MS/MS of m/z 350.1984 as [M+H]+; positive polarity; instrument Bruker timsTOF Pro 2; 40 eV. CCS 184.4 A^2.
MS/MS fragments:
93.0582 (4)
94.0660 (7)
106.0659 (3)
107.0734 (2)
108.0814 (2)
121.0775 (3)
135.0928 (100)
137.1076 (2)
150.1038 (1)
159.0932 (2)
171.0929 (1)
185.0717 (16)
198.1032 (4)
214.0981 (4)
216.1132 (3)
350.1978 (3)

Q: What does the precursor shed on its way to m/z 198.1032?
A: C8H12N2O
Q: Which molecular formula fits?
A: C20H23N5O
Q: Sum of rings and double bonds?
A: 12
Q: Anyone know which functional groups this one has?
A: amide; aniline nitrogen; benzene ring; pyridine; pyrazole
Q: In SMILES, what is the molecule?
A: Cc1cc(C(=O)N(C)Cc2ccc(N(C)C)nc2)nn1-c1ccccc1
